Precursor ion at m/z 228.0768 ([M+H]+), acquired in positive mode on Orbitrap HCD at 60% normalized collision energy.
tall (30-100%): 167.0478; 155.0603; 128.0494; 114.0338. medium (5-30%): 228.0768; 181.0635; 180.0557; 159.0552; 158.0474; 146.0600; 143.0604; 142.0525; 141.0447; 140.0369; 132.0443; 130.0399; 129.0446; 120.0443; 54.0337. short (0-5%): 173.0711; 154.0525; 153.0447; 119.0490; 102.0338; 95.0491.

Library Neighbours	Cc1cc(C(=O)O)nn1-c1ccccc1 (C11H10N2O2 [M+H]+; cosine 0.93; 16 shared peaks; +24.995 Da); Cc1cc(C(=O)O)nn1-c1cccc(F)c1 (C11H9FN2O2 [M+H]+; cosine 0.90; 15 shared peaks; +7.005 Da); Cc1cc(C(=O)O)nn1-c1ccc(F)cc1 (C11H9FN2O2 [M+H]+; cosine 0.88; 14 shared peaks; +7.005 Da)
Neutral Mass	227.0695
Formula	C12H9N3O2
Smiles	Cc1cc(C(=O)O)nn1-c1cccc(C#N)c1
